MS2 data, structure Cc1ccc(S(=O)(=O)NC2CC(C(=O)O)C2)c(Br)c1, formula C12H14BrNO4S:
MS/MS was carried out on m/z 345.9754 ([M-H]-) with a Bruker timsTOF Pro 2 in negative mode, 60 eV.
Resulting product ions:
BIG PEAKS (above 30% of base peak): 78.919 [Br-]. MID-SIZE PEAKS (5-30%): 77.966 [NO2S-]; 247.939 [C7H7BrNO2S-].
